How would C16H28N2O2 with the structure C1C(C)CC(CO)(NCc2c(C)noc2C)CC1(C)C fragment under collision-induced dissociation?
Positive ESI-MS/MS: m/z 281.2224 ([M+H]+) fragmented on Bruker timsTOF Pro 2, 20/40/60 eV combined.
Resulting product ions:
above 30% of base peak:
110.0604
5-30%:
68.0497 / 95.0859 / 127.0870 / 137.1327 / 264.1967 / 281.2234
CCS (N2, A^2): 167.8
